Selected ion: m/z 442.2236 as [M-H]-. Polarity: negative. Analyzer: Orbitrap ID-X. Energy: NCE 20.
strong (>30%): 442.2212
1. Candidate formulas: C25H33NO6 (+0.2 ppm), C19H34FN7S2 (+1.7 ppm), C18H39ClFN5S2 (-2.4 ppm), C17H31FN9O2P (-3.1 ppm), C26H34FNO2S (+3.3 ppm); 45 CHNOPSFCl formulas within 5 ppm
2. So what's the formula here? C25H33NO6
